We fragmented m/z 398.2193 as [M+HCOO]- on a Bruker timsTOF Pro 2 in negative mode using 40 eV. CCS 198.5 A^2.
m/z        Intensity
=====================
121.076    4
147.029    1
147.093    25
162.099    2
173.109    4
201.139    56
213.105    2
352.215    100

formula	C20H27N5O
groups	amide; pyrazole
smiles	Cc1nn(C)cc1CNC(=O)C1C2CCC1(c1ccnn1C1CCC1)C2
